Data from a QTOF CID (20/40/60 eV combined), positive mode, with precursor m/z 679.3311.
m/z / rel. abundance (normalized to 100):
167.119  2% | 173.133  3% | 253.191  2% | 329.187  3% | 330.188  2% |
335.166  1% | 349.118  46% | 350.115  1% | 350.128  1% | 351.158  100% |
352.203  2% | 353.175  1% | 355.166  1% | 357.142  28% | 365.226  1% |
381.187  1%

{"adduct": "[2M+Na]+", "formula": "C18H21FN4O", "groups": "amide; benzene ring; aryl fluoride", "smiles": "CC(C)c1nnc2n1CCN(C(=O)C1CC1c1ccc(F)cc1)C2"}
